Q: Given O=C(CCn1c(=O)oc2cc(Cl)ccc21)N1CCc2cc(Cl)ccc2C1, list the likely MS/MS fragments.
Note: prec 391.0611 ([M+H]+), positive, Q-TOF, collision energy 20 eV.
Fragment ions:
HIGH (> 30 %): 391.061 224.011 | MID (5–30 %): 222.069 182.001 168.059
